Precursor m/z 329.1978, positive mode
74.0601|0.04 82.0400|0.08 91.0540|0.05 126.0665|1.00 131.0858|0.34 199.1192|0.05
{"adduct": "[M+H]+", "formula": "C18H24N4O2", "precursor_ion": "C18H25N4O2+", "fragments": "199.1192 C8H15N4O2+, 131.0858 C10H11+, 126.0665 C5H8N3O+, 91.0540 C7H7+, 82.0400 C3H4N3+, 74.0601 C3H8NO+", "groups": "alcohol; tertiary amine; benzene ring", "smiles": "OCCN(Cc1nnc2n1CCOC2)C1CCCc2ccccc21", "instrument": "Bruker timsTOF Pro 2", "collision_energy": "40 eV", "ccs": "175.8"}
